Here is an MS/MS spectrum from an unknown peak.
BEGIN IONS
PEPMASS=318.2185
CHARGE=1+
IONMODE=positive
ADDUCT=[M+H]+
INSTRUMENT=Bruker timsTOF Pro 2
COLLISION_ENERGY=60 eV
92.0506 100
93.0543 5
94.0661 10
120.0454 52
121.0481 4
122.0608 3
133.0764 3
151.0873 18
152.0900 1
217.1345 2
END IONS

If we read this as [M+H]+, the neutral should be 318.2185 - 1.0073 = 317.2112 Da.
10 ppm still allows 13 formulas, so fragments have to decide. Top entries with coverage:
C11H27N9S +0.7 ppm, 65%
C18H27N3O2 +2.8 ppm, 97%
C11H24FN9O +7.7 ppm, 67%
best_formula=C18H27N3O2 ppm_error=+2.8 rdbe=7
Subformula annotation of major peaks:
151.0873 C8H11N2O+, loss of C10H17NO
133.0764 C8H9N2+, loss of C10H19NO2
120.0454 C7H6NO+, loss of C11H22N2O
94.0661 C6H8N+, loss of C12H20N2O2
92.0506 C6H6N+, loss of C12H22N2O2
Annotated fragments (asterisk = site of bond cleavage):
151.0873 *N(C)C(=O)c1cncc(C)c1
120.0454 *C(=O)c1cncc(C)c1
94.0661 *c1cncc(C)c1
92.0506 *c1cncc(C)c1
Final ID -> COC1CCN(C2CCCC2N(C)C(=O)c2cncc(C)c2)C1 | C18H27N3O2
